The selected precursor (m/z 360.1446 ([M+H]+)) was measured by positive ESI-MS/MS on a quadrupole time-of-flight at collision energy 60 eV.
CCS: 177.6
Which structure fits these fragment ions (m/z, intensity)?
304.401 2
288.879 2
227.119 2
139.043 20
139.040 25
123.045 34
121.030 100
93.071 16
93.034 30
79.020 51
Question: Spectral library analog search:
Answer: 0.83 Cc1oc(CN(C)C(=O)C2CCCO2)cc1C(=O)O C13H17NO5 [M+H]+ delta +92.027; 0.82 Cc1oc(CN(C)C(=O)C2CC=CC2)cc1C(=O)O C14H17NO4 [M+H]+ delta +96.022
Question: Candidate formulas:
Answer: C19H21NO6 (+1.2 ppm), C20H22FNO2S (+5.0 ppm), C18H22N3O3P (-7.1 ppm), C11H24Cl2FN7O (-8.4 ppm); 69 CHNOPSFCl formulas within 10 ppm
Question: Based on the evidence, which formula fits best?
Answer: C19H21NO6
Question: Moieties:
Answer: carboxylic acid, amide, benzene ring, furan
Question: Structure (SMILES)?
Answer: CCOc1cccc2c1OCC(C(=O)NCc1cc(C(=O)O)c(C)o1)C2
